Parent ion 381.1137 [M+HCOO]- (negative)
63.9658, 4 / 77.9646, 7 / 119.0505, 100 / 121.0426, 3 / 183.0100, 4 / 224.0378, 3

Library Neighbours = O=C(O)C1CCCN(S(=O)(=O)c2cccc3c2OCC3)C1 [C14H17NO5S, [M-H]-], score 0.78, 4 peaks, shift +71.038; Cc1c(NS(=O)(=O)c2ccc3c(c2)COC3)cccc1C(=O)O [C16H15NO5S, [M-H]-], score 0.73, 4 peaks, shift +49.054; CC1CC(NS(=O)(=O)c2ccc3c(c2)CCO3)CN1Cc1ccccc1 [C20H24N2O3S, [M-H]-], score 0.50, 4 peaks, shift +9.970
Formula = C16H20N2O4S
Smiles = S(=O)(=O)(c1cccc2c1OCC2)N1CC(NC(=O)C2CCC2)C1
Instrument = Bruker timsTOF Pro 2
Collision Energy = 60 eV
Ccs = 184.2
